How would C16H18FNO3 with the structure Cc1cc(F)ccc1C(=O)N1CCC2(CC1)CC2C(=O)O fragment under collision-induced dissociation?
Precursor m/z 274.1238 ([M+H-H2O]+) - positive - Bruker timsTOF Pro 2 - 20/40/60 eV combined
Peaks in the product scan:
83.0295 11
109.0451 65 C7H6F+
137.0401 100 C8H6FO+
274.1233 15 C16H17FNO2+
CCS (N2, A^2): 156.2
